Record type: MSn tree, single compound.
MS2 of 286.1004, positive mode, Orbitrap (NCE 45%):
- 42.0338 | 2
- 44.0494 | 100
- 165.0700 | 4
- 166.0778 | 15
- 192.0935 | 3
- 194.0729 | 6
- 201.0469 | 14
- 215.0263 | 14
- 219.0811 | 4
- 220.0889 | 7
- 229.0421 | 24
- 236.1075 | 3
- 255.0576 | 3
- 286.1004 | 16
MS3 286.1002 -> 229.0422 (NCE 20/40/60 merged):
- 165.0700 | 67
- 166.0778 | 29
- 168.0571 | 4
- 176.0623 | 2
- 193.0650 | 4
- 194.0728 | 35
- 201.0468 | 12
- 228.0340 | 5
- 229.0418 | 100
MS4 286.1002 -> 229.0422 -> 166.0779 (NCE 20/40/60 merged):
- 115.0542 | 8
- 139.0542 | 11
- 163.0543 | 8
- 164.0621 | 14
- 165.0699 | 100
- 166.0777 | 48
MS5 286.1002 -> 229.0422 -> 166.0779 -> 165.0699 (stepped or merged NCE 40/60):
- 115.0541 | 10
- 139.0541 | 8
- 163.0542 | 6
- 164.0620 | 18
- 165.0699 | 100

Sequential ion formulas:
C17H17ClNO+ -(C3H7N)-> C14H10ClO+ -(CClO)-> C13H10+ -(H)-> C13H9+
adduct	[M+H]+
formula	C17H16ClNO
smiles	c1cccc2c1C1CN(C)CC1c1cc(Cl)ccc1O2
name	Asenapine
